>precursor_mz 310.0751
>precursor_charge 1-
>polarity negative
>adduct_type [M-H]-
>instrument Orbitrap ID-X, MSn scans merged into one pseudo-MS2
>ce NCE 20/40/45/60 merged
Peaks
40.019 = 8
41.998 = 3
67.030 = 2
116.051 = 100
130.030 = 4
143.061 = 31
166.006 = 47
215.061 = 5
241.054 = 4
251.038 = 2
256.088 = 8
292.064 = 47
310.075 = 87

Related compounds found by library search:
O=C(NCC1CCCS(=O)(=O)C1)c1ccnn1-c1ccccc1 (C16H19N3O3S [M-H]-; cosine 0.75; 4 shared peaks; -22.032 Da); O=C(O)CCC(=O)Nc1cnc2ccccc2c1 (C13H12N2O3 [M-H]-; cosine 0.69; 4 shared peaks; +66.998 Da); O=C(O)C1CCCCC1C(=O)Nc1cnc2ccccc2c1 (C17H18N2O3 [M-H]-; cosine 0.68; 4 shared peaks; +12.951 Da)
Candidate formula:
C17H14ClN3O
Note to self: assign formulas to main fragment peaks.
292.064 C17H11ClN3-; 256.088 C17H10N3-; 166.006 C8H5ClNO-; 143.061 C9H7N2-; 116.051 C8H6N-
Candidate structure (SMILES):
Cc1c(Cl)cccc1NC(=O)c1ccc(-n2cccn2)cc1
